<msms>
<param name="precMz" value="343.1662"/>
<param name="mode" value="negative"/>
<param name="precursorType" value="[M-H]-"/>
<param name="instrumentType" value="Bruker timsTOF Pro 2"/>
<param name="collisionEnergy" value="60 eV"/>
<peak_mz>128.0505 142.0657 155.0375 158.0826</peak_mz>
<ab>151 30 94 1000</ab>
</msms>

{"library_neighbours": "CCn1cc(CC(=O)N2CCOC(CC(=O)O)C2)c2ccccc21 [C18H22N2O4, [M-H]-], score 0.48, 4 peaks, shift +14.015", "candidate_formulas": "C19H24N2O4 (-0.4 ppm), C15H20N8O2 (+7.4 ppm), C17H21FN6O (-7.6 ppm); 52 CHNOPSFCl formulas within 10 ppm", "formula": "C19H24N2O4", "fragments": "158.0826 C7H12NO3-; 155.0375 C10H5NO-; 142.0657 C10H8N-; 128.0505 C9H6N-", "groups": "carboxylic acid; amide; benzene ring; indole", "smiles": "CCn1cc(CC(=O)N(CC(=O)O)C2CCOCC2)c2ccccc21"}
